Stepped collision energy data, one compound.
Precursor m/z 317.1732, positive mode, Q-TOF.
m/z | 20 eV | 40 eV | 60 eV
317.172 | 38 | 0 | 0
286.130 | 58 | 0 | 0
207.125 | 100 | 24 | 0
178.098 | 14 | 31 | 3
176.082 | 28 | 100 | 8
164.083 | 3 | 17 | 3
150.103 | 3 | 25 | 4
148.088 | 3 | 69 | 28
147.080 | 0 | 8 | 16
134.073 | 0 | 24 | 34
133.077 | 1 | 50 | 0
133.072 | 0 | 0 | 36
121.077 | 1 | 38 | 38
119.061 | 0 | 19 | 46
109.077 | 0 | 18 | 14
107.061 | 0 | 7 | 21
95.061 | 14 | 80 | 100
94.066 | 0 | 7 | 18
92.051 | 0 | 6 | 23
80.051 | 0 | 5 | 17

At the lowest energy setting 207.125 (C10H15N4O+) is the base peak; at the highest, 95.061 (C5H7N2+) is.
- Which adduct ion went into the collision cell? [M+H]+
- Fragment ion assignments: 286.130 C14H16N5O2+, 207.125 C10H15N4O+, 178.098 C9H12N3O+, 176.082 C9H10N3O+, 164.083 C8H10N3O+, 150.103 C8H12N3+, 148.088 C8H10N3+, 134.073 C7H8N3+
- What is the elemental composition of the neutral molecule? C15H20N6O2
- SMILES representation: CN1C(=O)CC(NCc2nc(C3CC3)no2)C1c1ccnn1C
